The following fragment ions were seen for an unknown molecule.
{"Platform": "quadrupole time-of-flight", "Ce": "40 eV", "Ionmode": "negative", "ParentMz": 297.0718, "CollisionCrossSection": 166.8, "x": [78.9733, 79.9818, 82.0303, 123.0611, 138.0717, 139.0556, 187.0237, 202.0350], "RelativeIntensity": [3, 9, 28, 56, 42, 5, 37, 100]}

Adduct [M-H]- -> M = 297.0718 + 1.0073 = 298.0791 Da
Formula: C13H15FN2O3S, +1.1 ppm, RDBE 7 (one of 52 candidates at 10 ppm).
Peak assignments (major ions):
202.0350 C8H9FNO2S-, loss of C5H5NO
187.0237 C8H8FO2S-, loss of C5H6N2O
123.0611 C8H8F-, loss of C5H6N2O3S
82.0303 C4H4NO-, loss of C9H10FNO2S
79.9818 H2NO2S-, loss of C13H12FNO
These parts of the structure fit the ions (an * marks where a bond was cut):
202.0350 *NS(=O)(=O)c1cc(C)c(F)c(C)c1
187.0237 *S(=O)(=O)c1cc(C)c(F)c(C)c1
123.0611 *c1cc(C)c(F)c(C)c1
82.0303 *c1ocnc1C
Structure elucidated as Cc1cc(S(=O)(=O)NCc2ocnc2C)cc(C)c1F; its formula is C13H15FN2O3S.
Isomers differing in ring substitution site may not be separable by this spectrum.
